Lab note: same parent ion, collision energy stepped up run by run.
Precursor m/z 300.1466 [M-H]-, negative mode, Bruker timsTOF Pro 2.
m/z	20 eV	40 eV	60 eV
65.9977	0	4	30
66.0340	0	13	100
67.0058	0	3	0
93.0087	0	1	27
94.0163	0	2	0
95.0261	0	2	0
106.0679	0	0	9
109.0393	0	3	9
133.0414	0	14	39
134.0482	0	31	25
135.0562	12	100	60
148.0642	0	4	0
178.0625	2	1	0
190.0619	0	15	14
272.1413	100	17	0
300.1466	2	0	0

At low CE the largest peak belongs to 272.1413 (C15H18N3O2-); by high CE, 66.0340 (C4H4N-) is largest.
1. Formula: C15H19N5O2
2. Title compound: 2-cyclopropyl-6-[4-(3-methyl-3H-diazirin-3-yl)piperidine-1-carbonyl]-3,4-dihydropyrimidin-4-one
3. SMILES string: C1CN(C(=O)c2cc(=O)[nH]c(C3CC3)n2)CCC1C1(C)N=N1
